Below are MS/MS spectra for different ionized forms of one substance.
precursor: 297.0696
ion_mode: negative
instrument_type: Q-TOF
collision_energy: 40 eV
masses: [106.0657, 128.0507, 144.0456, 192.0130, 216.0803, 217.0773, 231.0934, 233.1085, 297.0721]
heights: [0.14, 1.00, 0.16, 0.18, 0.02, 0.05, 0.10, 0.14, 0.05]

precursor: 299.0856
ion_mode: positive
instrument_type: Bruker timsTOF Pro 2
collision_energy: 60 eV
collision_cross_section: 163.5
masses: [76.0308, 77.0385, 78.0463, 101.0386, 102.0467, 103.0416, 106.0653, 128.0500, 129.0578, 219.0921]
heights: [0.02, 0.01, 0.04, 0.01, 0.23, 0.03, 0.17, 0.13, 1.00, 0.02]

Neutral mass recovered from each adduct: 298.0769 from 297.0696 as [M-H]-; 298.0783 from 299.0856 as [M+H]+.
Which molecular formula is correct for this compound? C16H14N2O2S
Label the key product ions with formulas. from the [M-H]- precursor, 192.0130 C9H6NO2S-, 128.0507 C9H6N-, 106.0657 C7H8N-
Elucidated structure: c1cnc2cccc(S(=O)(=O)Nc3ccccc3C)c2c1
